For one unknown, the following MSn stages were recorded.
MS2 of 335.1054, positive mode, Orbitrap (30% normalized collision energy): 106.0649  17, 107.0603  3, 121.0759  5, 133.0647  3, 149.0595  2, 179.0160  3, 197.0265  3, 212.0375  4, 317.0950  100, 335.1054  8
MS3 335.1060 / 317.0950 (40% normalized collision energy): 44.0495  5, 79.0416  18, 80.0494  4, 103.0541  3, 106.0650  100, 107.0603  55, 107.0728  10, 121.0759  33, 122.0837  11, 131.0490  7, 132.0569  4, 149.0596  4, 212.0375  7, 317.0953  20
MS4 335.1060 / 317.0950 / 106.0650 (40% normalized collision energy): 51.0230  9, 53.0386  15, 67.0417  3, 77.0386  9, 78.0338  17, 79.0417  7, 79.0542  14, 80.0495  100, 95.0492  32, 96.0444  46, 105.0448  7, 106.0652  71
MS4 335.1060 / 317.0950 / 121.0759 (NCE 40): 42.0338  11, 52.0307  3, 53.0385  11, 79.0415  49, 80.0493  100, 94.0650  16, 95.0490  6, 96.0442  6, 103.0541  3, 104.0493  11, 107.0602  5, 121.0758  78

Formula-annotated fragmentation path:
C16H19N2O4S+, minus H2O gives C16H17N2O3S+, minus C9H9NO3S gives C7H8N+
C16H19N2O4S+, minus H2O gives C16H17N2O3S+, minus C9H8O3S gives C7H9N2+
Q: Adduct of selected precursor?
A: [M+H]+
Q: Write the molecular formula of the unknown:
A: C16H18N2O4S
Q: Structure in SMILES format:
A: CCc1ccc(S(=O)(=O)NC(C)c2cccnc2)cc1C(=O)O
